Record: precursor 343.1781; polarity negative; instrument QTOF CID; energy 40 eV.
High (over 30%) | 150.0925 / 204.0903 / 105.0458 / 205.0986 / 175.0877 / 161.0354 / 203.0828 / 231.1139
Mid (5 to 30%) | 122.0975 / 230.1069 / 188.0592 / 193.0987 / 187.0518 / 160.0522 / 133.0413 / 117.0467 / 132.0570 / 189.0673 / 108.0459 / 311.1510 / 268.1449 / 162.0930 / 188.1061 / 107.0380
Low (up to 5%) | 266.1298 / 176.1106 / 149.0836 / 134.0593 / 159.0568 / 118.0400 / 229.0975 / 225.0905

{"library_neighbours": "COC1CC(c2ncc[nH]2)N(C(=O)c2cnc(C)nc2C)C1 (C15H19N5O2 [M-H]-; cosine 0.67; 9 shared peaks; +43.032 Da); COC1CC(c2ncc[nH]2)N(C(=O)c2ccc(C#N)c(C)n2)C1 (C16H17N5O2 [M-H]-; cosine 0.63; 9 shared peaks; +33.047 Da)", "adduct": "[M-H]-", "formula": "C18H24N4O3", "smiles": "COC1CC(c2ncc[nH]2)N(C(=O)c2cc(O)nc(CC(C)C)c2)C1", "name": "4-[(4R)-2-(1H-imidazol-2-yl)-4-methoxypyrrolidine-1-carbonyl]-6-(2-methylpropyl)pyridin-2-ol"}
